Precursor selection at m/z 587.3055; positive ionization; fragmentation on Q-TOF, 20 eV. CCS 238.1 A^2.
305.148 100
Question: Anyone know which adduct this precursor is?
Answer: [2M+Na]+
Question: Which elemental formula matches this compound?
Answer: C14H22N2O4
